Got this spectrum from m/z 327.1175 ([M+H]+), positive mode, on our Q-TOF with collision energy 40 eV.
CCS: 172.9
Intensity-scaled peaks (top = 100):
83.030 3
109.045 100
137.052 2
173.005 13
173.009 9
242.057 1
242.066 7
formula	C15H19FN2O3S
groups	amide, sulfonamide, benzene ring, pyrrolidine, aryl fluoride
smiles	Cc1cc(F)cc(S(=O)(=O)N2CCCC2C(=O)NC2CC2)c1
name	N-cyclopropyl-1-(3-fluoro-5-methylbenzenesulfonyl)pyrrolidine-2-carboxamide
